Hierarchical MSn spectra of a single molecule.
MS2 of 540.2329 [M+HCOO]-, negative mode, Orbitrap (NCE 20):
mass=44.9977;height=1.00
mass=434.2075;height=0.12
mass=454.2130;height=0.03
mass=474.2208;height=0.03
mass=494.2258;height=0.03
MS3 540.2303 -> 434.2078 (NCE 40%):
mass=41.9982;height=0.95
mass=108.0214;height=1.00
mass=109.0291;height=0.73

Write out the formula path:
C26H33F3N3O6- -(CH5F3O2)-> C25H28N3O4-
Formula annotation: C25H32F3N3O4. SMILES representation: CC(Cc1cc2c(c(C(N)=O)c1)N(CCCO)CC2)NCCOc1ccccc1OCC(F)(F)F. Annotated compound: Silodosin.
